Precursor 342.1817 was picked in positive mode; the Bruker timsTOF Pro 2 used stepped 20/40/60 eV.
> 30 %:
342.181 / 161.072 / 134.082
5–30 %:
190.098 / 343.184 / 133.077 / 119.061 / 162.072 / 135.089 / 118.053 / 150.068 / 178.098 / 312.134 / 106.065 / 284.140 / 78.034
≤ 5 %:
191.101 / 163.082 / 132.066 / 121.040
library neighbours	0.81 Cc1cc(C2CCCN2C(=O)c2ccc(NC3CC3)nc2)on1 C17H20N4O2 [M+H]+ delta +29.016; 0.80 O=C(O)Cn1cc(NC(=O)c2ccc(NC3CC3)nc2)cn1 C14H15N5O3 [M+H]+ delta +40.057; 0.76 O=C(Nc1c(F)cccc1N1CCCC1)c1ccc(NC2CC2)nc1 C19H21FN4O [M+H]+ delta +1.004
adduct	[M+H]+
candidate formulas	C11H25ClFN7O2 (+0.6 ppm), C19H23N3O3 (+1.4 ppm), C10H28N7O2PS (-5.4 ppm), C17H22F3N3O (+8.6 ppm), C11H24FN5O6 (+9.9 ppm); 43 CHNOPSFCl formulas within 10 ppm
formula	C19H23N3O3
fragments	312.134 C17H18N3O3+, 190.098 C10H12N3O+, 178.098 C9H12N3O+, 161.072 C9H9N2O+, 150.068 C7H8N3O+, 133.077 C8H9N2+, 119.061 C7H7N2+, 118.053 C7H6N2+
smiles	COc1cccc(CCNC(=O)c2ccc(NC3CC3)nc2)c1OC
name	6-(cyclopropylamino)-N-[2-(2,3-dimethoxyphenyl)ethyl]pyridine-3-carboxamide
